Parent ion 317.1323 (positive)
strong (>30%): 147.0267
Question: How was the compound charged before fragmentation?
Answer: [M+H]+
Question: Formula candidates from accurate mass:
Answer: C15H14F2N6 (+0.7 ppm), C17H20N2O2S (+1.5 ppm), C17H17FN2O3 (+8.6 ppm); 52 CHNOPSFCl formulas within 10 ppm
Question: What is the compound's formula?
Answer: C17H20N2O2S
Question: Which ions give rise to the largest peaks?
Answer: 147.0267 C9H7S+
Question: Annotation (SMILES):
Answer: CN1CCCC(C(=O)N(C)Cc2csc3ccccc23)C1=O
Question: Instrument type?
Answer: Bruker timsTOF Pro 2
Question: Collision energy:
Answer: 40 eV
Question: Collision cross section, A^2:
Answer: 236.4
